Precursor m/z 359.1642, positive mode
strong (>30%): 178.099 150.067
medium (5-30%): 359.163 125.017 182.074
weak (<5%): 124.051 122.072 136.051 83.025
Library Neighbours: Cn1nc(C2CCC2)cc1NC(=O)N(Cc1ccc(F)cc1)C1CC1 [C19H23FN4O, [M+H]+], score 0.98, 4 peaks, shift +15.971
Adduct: [M+H]+
Neutral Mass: 358.1560
Candidate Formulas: C19H23ClN4O (+2.5 ppm), C19H25F3OS (-2.5 ppm), C13H28Cl2N4O3 (+8.6 ppm), C12H28FN4O3PS (-9.6 ppm); 73 CHNOPSFCl formulas within 10 ppm
Formula: C19H23ClN4O
Rdbe: 10
Groups: urea, benzene ring, pyrazole, aryl chloride
Smiles: Cn1nc(C2CCC2)cc1NC(=O)N(Cc1ccc(Cl)cc1)C1CC1
Instrument: Bruker timsTOF Pro 2
Collision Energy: stepped 20/40/60 eV
Ccs: 194.9
